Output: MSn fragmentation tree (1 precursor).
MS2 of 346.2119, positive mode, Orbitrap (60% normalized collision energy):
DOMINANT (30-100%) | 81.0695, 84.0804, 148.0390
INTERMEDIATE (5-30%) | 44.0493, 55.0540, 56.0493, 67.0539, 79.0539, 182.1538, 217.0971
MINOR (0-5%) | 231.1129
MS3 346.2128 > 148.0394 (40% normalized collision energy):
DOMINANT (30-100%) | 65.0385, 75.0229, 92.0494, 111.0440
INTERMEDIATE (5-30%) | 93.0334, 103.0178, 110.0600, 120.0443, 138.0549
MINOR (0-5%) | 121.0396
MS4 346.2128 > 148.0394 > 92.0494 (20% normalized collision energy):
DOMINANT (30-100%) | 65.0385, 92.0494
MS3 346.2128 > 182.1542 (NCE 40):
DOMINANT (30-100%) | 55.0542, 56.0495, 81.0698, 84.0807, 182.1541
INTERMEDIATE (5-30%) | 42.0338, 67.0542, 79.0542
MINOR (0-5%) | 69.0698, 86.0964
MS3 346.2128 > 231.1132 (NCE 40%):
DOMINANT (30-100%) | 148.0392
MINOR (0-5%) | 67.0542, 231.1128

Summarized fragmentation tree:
C19H28N3O3+ -(C11H22N2O)-> C8H6NO2+ -(C2O2)-> C6H6N+
C19H28N3O3+ -(C8H8N2O2)-> C11H20NO+
C19H28N3O3+ -(C6H13NO)-> C13H15N2O2+
Q: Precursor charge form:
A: [M+H]+
Q: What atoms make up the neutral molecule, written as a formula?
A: C19H27N3O3
Q: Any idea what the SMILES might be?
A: NC(=O)c1cccc(C(=O)NC2CCN(C3CCCCC3O)CC2)c1
